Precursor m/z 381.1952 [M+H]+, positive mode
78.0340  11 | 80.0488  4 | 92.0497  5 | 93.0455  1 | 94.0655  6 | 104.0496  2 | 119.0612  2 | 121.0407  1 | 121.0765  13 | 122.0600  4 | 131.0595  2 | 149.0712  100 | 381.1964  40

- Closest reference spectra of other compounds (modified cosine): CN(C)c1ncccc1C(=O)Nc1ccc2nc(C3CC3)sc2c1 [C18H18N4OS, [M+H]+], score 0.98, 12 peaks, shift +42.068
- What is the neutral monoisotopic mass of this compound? 380.1882
- Which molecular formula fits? C18H28N4O3S
- Anyone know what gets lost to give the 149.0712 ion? C10H20N2O2S
- Compound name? N-cyclopentyl-1-[2-(dimethylamino)pyridine-3-carbonyl]piperidine-3-sulfonamide
- Resolved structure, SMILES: N(C1CCCC1)S(=O)(=O)C1CCCN(C(=O)c2cccnc2N(C)C)C1
- Which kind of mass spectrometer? Bruker timsTOF Pro 2
- Collision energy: stepped 20/40/60 eV
- Collision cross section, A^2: 187.7
